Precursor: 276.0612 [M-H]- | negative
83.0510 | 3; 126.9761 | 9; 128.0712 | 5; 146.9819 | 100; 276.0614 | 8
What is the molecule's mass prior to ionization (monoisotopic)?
277.0681
What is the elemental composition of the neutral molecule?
C12H14ClF2NO2
Annotate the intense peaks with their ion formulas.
146.9819 C6H2ClF2-; 128.0712 C6H10NO2-; 126.9761 C6HClF-; 83.0510 C5H7O-
What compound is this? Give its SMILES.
CCC(O)CCNC(=O)c1cc(F)c(Cl)cc1F
Instrument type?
Bruker timsTOF Pro 2
Which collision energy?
20 eV
Collision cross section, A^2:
159.3
